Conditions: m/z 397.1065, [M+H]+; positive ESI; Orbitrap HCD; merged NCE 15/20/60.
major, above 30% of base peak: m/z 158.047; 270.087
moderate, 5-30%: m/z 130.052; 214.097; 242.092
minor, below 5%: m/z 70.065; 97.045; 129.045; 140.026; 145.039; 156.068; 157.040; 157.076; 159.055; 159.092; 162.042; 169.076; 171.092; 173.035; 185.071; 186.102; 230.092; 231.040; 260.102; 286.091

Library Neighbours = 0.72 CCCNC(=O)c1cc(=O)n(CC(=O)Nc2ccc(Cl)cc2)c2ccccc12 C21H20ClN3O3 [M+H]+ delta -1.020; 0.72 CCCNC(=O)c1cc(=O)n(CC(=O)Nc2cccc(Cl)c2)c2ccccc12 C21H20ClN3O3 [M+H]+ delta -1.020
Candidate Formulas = C20H17ClN4O3 (+0.8 ppm), C16H18F2N6S2 (-2.6 ppm), C11H21F4N4O3PS (-4.0 ppm); 101 CHNOPSFCl formulas within 5 ppm
Formula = C20H17ClN4O3
Fragments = 270.087 C14H12N3O3+; 242.092 C13H12N3O2+; 214.097 C12H12N3O+; 157.040 C9H5N2O+; 130.052 C8H6N2+
Smiles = O=C(Cn1c(=O)cnc2cc(C(=O)NC3CC3)ccc21)Nc1ccc(Cl)cc1
